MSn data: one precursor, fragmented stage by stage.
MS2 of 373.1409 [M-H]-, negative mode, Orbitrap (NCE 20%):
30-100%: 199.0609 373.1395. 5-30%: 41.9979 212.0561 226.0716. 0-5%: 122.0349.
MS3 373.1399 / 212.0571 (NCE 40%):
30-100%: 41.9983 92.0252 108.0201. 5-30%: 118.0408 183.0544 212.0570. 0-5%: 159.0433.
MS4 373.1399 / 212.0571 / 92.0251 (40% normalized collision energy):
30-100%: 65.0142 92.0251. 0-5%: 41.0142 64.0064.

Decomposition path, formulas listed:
C20H17N6O2-, minus C10H11NO gives C10H6N5O-, minus C6H4N2O gives C4H2N3-
FORMULA	C20H18N6O2
SMILES	Cc1ccc(C)c(NC(=O)Cn2cnc(-c3noc(-c4ccncc4)n3)c2)c1
